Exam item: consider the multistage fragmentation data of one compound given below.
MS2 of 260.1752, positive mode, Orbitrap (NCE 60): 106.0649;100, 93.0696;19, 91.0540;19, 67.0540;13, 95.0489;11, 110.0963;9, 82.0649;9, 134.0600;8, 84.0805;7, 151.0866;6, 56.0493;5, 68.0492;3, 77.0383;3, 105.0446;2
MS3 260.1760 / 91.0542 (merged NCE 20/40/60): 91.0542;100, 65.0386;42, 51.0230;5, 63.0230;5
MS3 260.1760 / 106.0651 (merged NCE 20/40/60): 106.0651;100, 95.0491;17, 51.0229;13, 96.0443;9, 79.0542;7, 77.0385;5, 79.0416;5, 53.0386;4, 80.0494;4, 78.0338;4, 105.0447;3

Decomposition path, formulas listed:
C15H22N3O+, minus C8H15N3O gives C7H7+
C15H22N3O+, minus C8H14N2O gives C7H8N+
- Name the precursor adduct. [M+H]+
- Suggest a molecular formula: C15H21N3O
- Resolved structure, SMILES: O=C(CCc1ccncc1)NC1CC2CCC(C1)N2
